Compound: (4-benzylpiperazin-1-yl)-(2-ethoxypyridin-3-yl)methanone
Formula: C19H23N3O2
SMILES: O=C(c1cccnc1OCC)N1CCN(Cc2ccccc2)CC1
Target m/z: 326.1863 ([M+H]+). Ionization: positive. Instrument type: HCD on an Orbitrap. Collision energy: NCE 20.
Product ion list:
+++ above 30% of base peak: 150.0549 [C8H8NO2+], 326.1861 [C19H24N3O2+]. ++ 5-30%: 91.0541 [C7H7+], 298.1556 [C17H20N3O2+]. + below 5%: 193.0972 [C10H13N2O2+], 230.0817, 234.1239 [C12H16N3O2+], 283.1444 [C17H19N2O2+].
